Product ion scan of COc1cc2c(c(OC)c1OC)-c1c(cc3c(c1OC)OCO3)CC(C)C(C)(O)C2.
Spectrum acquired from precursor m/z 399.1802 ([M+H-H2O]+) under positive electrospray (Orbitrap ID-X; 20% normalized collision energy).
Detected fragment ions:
**less abundant (5-30%)** 326.1148, 331.1168, 337.1428, 338.1509, 341.1744, 343.1176, 357.1327, 384.1561
**abundant (30-100%)** 330.1092, 368.1614, 369.1693, 399.1803
